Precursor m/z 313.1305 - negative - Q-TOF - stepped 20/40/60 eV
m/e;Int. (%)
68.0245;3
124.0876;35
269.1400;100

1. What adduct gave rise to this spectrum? [M-H]-
2. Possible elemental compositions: C16H18N4O3 (-0.4 ppm), C8H20ClFN8O2 (-1.3 ppm), C12H22F3N2O2P (+2.2 ppm), C13H27FO3S2 (-2.5 ppm); 41 CHNOPSFCl formulas within 10 ppm
3. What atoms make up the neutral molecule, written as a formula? C16H18N4O3
4. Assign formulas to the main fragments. 269.1400 C15H17N4O-; 124.0876 C6H10N3-
5. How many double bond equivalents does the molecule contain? 10
6. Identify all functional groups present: carboxylic acid, amide, benzene ring
7. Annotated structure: O=C(c1ncn(C(C)(C)C)n1)N1CC(C(=O)O)c2ccccc21
8. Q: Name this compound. 1-(1-tert-butyl-1H-1,2,4-triazole-3-carbonyl)-2,3-dihydro-1H-indole-3-carboxylic acid
